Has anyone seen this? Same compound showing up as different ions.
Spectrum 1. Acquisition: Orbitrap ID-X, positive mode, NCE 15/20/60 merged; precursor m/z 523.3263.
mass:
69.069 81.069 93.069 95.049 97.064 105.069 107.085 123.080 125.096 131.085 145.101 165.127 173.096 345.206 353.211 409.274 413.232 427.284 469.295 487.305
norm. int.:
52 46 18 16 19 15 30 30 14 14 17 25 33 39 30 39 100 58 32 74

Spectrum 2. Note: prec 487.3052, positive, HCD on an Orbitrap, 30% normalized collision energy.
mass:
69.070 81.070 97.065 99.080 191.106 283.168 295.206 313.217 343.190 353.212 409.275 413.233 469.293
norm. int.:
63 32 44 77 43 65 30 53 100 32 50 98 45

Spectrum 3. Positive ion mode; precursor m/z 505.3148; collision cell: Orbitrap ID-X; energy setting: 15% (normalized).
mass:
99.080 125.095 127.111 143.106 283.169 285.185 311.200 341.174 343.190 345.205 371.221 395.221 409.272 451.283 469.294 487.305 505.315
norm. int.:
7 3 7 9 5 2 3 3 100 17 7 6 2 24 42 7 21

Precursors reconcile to 522.3190 from 523.3263 as [M+H]+, 522.3191 from 487.3052 as [M+H-2H2O]+, 522.3181 from 505.3148 as [M+H-H2O]+.
Anyone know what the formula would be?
C29H46O8
For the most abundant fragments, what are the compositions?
from the [M+H]+ precursor, 487.305 C29H43O6+; 427.284 C27H39O4+; 413.232 C25H33O5+; 81.069 C6H9+; 69.069 C5H9+
Identify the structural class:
Lipids and lipid-like molecules / Steroids and steroid derivatives
Exam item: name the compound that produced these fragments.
2-O-Acetyl-20-hydroxyecdysone
Please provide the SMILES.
CC(=O)OC1CC2(C)C(CC1O)C(=O)C=C1C2CCC2(C)C(C(C)(O)C(O)CCC(C)(C)O)CCC12O
In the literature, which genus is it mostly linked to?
Rhaponticum
